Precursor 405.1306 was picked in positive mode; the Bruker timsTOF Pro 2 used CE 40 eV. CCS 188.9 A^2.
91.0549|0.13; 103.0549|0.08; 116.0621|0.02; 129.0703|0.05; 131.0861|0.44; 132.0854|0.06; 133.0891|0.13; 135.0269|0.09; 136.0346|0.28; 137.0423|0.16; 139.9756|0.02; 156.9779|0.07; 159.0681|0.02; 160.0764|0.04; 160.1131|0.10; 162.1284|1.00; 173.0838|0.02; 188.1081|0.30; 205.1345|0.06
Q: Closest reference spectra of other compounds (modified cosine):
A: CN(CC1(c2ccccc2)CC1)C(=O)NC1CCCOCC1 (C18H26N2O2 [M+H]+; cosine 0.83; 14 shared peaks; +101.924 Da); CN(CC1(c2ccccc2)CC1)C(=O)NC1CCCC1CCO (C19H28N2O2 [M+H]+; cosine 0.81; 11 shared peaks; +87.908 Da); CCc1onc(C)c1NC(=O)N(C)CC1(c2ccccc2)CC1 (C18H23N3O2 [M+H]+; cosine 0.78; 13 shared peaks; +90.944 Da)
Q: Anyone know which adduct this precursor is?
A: [M+H]+
Q: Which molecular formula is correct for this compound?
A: C20H24N2O3S2
Q: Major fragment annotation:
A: 188.1081 C12H14NO+, 162.1284 C11H16N+, 131.0861 C10H11+
Q: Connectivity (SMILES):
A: CC1CC(NC(=O)N(C)CC2(c3ccccc3)CC2)c2ccsc2S1(=O)=O
